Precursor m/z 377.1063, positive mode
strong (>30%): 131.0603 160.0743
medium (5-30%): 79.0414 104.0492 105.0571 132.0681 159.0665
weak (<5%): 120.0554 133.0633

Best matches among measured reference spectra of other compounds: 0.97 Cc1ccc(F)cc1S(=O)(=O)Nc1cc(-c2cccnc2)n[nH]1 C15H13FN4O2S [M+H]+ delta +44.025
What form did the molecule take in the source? [M+H]+
Formula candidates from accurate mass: C20H16N4O2S (-1.0 ppm), C10H22FN4O6PS (+2.3 ppm), C13H19F3O9 (+2.4 ppm), C17H17FN4O3S (-4.0 ppm), C11H15F2N8O3P (+4.6 ppm); 72 CHNOPSFCl formulas within 5 ppm
MolecularFormula: C20H16N4O2S
Annotated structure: O=S(=O)(Nc1cc(-c2cccnc2)[nH]n1)c1cccc(-c2ccccc2)c1
Which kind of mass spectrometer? Orbitrap ID-X
CE: NCE 60
